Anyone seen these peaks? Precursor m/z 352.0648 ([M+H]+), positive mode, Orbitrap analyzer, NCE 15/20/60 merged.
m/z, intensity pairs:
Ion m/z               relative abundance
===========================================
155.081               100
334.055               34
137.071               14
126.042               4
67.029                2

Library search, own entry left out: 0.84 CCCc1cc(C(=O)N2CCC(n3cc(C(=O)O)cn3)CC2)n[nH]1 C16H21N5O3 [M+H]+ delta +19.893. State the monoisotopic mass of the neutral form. 351.0582. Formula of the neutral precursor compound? C15H18BrN3O2. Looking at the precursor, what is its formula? C15H19BrN3O2+. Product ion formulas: 334.055 C15H17BrN3O+, 137.071 C7H9N2O+. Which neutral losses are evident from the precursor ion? H2O (water) to 334.055. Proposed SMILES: CCCc1cc(C(=O)NCC(O)c2cccc(Br)c2)n[nH]1.
